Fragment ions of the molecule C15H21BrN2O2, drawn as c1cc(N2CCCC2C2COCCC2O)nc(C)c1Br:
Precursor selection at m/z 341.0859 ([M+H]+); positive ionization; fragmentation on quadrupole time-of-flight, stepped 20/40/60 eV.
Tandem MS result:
79.054:96[C6H7+] 91.054:91[C7H7+] 142.950:64 145.076:89[C9H9N2+] 169.960:173[C6H5BrN+] 198.987:289[C7H8BrN2+] 239.017:635[C10H12BrN2+] 323.076:269[C15H20BrN2O+] 341.086:999[C15H22BrN2O2+]
